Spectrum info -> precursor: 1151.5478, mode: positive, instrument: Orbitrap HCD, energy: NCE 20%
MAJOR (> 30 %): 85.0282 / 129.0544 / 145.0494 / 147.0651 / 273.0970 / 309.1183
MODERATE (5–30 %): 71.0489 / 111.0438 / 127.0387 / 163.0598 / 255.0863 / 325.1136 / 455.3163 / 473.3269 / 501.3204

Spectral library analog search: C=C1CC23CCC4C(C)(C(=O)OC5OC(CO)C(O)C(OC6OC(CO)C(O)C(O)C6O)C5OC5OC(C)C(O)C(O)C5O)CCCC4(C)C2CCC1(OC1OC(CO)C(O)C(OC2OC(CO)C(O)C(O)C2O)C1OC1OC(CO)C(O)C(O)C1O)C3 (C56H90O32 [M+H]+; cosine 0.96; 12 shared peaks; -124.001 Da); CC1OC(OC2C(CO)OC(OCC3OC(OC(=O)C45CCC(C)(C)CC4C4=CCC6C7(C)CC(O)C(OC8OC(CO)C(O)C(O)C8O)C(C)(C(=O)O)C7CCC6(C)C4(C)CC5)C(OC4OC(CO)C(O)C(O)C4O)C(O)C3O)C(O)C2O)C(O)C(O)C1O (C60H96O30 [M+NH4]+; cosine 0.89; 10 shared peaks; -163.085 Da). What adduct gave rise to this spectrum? [M+H]+. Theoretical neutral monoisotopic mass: 1150.5407. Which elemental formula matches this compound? C54H86O26. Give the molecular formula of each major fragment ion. 325.1136 C12H21O10+, 309.1183 C12H21O9+, 273.0970 C12H17O7+, 163.0598 C6H11O5+, 147.0651 C6H11O4+, 145.0494 C6H9O4+, 129.0544 C6H9O3+, 85.0282 C4H5O2+. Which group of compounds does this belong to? Lipids and lipid-like molecules > Prenol lipids > Terpene glycosides. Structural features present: carboxylic acid; ester; alcohol; glycoside. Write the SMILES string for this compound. CC1OC(OC2C(CO)OC(OCC3OC(OC(=O)C45CCC6(C)C(=CCC7C8(C)CC(O)C(O)C(C)(C(=O)O)C8CCC76C)C4CC(C)(C)CC5O)C(OC4OC(CO)C(O)C(O)C4O)C(O)C3O)C(O)C2O)C(O)C(O)C1O.
